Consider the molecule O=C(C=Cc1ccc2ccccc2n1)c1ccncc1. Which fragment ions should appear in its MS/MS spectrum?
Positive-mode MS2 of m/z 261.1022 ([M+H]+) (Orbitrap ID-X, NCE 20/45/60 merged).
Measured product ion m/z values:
261.103 999
233.108 359
78.034 187
106.029 155
232.100 98
80.049 79
218.085 75
243.092 72
231.092 68
206.097 65
154.065 59
128.050 54
117.057 50
217.089 39
182.061 35
104.050 32
146.060 32
242.085 30
167.073 27
51.023 26
